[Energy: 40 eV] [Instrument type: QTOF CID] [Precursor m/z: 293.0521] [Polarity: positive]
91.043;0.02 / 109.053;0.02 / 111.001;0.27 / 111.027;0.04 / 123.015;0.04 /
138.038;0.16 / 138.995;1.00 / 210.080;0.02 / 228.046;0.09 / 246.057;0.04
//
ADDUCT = [M+H]+
FORMULA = C14H13ClN2OS
GROUPS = amide, thioether, benzene ring, pyridine, aryl chloride
SMILES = CSCc1ccnc(NC(=O)c2ccccc2Cl)c1
